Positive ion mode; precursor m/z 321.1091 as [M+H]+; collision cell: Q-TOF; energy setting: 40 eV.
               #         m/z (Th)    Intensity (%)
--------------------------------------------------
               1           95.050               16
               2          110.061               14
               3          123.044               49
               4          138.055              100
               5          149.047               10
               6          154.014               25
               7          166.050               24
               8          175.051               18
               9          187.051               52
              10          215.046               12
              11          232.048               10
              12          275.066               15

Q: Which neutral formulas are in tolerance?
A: C8H22ClFN6S2 (-0.5 ppm), C16H12N6O2 (-1.1 ppm), C12H23ClF2O3S (-2.0 ppm), C15H16N2O6 (+3.1 ppm), C8H16F4N6OS (-7.6 ppm); 71 CHNOPSFCl formulas within 10 ppm
Q: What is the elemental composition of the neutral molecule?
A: C15H16N2O6
Q: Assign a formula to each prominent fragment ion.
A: 275.066 C13H11N2O5+, 187.051 C10H7N2O2+, 166.050 C8H8NO3+, 154.014 C6H4NO4+, 138.055 C7H8NO2+, 123.044 C7H7O2+, 110.061 C6H8NO+, 95.050 C6H7O+
Q: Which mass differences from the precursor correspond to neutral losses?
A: C2H6O (ethanol) to 275.066
Q: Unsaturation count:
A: 9
Q: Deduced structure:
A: CCOc1ccc(OC)cc1NC(=O)c1cc(C(=O)OC)on1
Q: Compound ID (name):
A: methyl 3-[(2-ethoxy-5-methoxyphenyl)carbamoyl]-1,2-oxazole-5-carboxylate
